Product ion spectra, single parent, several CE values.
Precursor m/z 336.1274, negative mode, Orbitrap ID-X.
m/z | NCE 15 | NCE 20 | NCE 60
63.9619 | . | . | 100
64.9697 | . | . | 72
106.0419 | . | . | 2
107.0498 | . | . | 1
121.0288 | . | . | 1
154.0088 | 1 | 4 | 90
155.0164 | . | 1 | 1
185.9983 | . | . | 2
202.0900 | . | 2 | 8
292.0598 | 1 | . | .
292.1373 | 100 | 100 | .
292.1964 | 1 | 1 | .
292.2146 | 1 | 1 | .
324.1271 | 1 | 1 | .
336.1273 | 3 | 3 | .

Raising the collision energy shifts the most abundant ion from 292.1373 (C16H22NO2S-) to 63.9619 (O2S-).
{"adduct": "[M-H]-", "formula": "C17H23NO4S", "smiles": "O=C(O)Cc1cccc(S(=O)(=O)N2CCC(C3CCCC3)C2)c1"}
